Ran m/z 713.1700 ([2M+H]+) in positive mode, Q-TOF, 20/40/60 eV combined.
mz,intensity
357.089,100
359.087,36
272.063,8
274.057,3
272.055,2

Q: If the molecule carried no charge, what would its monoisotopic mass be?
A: 356.0807
Q: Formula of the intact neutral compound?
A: C15H18Cl2N4O2
Q: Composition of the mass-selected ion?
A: C30H37Cl4N8O4+
Q: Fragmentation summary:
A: 272.063 C13H16Cl2NO+
Q: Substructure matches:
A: tertiary amine, benzene ring, piperidine, aryl chloride
Q: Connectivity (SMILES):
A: O=c1nc(C2CCCCN2CCOc2ccc(Cl)cc2Cl)[nH][nH]1
